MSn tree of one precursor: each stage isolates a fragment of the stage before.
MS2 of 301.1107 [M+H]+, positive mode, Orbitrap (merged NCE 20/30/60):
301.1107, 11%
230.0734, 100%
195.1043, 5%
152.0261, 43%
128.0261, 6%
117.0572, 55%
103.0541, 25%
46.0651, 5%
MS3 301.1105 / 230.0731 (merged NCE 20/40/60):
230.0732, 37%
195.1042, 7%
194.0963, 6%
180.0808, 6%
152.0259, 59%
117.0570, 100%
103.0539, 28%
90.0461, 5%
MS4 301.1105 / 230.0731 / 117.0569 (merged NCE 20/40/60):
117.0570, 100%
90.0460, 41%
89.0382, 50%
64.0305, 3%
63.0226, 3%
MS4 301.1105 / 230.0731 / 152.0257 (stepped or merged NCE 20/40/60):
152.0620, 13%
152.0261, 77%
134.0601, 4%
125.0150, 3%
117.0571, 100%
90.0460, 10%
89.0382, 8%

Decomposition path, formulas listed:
C17H18ClN2O+, minus C3H5NO gives C14H13ClN+, minus C6H6Cl gives C8H7N+
C17H18ClN2O+, minus C3H5NO gives C14H13ClN+, minus C6H6 gives C8H7ClN+
Q: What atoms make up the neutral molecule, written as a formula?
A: C17H17ClN2O
Q: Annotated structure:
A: c1cc2c(cc1Cl)C(C)(c1ccccc1)OC(=NCC)N2
